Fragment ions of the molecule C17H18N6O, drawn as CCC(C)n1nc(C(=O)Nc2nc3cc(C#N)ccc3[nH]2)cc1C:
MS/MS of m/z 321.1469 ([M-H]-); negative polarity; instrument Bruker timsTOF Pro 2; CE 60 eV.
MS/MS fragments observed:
183.0315 [1000] [C9H3N4O-] 157.0522 [822] [C8H5N4-] 156.0439 [124] 140.0251 [120] [C8H2N3-] 156.0205 [24] [C8H2N3O-] 101.0143 [21]
CCS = 189.7
